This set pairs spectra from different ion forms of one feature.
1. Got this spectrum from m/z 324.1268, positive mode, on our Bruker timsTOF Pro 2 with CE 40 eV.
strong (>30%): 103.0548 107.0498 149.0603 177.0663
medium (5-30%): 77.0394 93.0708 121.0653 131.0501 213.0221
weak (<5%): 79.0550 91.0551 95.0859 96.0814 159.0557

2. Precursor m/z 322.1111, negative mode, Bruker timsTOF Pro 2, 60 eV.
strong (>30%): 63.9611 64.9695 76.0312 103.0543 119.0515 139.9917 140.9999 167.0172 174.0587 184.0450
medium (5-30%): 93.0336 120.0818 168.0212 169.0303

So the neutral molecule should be 323.1195 from 324.1268 as [M+H]+, 323.1184 from 322.1111 as [M-H]-.
- Molecular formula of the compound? C16H21NO4S
- Fragment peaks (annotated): from the [M-H]- precursor, 174.0587 C7H12NO2S-; 167.0172 C8H7O2S-; 140.9999 C6H5O2S-; 103.0543 C8H7-; 76.0312 C6H4-
- Connectivity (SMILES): CC1=C(C)CN(S(=O)(=O)c2ccc(CCC(=O)O)cc2)CC1
